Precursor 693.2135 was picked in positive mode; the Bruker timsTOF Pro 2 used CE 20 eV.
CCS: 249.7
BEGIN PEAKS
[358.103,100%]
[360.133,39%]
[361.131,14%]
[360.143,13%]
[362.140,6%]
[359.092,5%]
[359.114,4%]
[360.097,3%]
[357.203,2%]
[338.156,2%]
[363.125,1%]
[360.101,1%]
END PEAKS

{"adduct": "[2M+Na]+", "neutral_mass": "335.1126", "formula": "C16H21N3OS2", "fragments": "358.103 C16H21N3NaOS2+"}
